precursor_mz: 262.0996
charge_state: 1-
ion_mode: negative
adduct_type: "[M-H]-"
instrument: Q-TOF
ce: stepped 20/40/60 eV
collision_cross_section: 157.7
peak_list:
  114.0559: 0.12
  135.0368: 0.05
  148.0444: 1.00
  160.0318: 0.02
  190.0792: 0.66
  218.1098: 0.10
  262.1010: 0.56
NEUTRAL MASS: 263.1070
FORMULA: C13H14FN3O2
FRAGMENTS: 218.1098 C12H13FN3-; 190.0792 C10H9FN3-; 148.0444 C8H5FN2-; 135.0368 C7H4FN2-; 114.0559 C5H8NO2-
NAME: (2R)-1-[(4-fluoro-1H-1,3-benzodiazol-2-yl)methyl]pyrrolidine-2-carboxylic acid
SMILES: O=C(O)C1CCCN1Cc1nc2c(F)cccc2[nH]1
